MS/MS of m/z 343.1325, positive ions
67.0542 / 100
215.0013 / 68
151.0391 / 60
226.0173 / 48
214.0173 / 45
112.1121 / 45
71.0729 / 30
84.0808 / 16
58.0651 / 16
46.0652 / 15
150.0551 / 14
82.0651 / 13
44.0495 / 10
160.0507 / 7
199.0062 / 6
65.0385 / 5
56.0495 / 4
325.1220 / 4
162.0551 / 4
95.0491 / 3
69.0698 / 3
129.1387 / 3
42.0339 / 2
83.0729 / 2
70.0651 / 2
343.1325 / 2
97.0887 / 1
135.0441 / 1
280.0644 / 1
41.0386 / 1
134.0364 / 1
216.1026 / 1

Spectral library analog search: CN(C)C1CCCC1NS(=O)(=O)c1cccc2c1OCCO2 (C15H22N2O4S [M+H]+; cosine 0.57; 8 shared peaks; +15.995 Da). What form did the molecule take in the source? [M+H]+. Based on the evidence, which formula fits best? C15H22N2O5S. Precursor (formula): C15H23N2O5S+. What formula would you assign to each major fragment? 226.0173 C9H8NO4S+; 215.0013 C8H7O5S+; 214.0173 C8H8NO4S+; 151.0391 C8H7O3+; 67.0542 C5H7+. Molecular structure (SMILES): C1(CNS(=O)(=O)c2cc(OC)ccc2C(=O)O)CC(N(C)C)C1. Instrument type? Orbitrap ID-X. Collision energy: NCE 45.
